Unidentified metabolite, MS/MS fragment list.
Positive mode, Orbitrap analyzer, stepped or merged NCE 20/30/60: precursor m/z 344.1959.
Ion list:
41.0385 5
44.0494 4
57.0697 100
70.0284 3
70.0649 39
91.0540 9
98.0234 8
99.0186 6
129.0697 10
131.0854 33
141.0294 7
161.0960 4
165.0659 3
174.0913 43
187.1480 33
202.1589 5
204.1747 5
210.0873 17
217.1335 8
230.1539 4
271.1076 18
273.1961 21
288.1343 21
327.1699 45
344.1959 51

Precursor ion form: [M+H]+. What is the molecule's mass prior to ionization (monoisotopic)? 343.1896. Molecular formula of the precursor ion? C19H26N3O3+. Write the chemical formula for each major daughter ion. 327.1699 C19H23N2O3+; 174.0913 C11H12NO+; 131.0854 C10H11+; 70.0649 C4H8N+; 57.0697 C4H9+. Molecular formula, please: C19H25N3O3. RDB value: 9. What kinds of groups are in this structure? amide; imide; urea; benzene ring; pyrrolidine. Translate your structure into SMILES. CC(C)(C)c1ccc(C2CCCN2C(=O)CC2NC(=O)NC2=O)cc1.
